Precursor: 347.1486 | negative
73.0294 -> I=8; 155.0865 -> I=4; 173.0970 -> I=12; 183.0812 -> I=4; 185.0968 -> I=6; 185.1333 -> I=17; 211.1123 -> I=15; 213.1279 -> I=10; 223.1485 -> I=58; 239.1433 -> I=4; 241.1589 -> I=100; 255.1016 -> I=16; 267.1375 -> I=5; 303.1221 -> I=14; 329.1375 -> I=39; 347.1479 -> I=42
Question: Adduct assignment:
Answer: [M-H]-
Question: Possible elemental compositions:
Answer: C15H28F4S2 (-2.8 ppm), C17H23F3O4 (+3.0 ppm), C19H24O6 (-4.1 ppm); 30 CHNOPSFCl formulas within 5 ppm
Question: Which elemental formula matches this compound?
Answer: C19H24O6
Question: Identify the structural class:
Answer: Diterpenoids
Question: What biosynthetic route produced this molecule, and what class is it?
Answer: Terpenoids / Diterpenoids / Gibberellins
Question: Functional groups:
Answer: carboxylic acid, lactone, alcohol
Question: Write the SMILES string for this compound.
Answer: C=C1CC23CC1CCC2C12OC(=O)C(C)(C(O)CC1O)C2C3C(=O)O
Question: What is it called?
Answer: Gibberellin A54
Question: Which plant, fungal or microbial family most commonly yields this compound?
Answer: Nectriaceae
Question: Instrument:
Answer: Orbitrap ID-X, MSn scans merged into one pseudo-MS2
Question: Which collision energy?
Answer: stepped or merged NCE 20/30/40/60
